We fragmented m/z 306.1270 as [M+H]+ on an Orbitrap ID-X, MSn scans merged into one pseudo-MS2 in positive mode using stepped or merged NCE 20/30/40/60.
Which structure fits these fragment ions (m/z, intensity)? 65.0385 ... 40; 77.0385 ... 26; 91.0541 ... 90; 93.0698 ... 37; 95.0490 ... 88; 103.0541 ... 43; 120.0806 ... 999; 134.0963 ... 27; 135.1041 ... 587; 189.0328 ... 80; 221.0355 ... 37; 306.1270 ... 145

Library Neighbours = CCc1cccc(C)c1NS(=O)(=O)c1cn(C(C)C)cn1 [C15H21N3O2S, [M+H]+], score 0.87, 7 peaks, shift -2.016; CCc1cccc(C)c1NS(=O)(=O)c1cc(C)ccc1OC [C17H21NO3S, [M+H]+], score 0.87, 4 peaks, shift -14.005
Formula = C15H19N3O2S
Smiles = CCc1cccc(C)c1NS(=O)(=O)c1cnc2n1CCC2
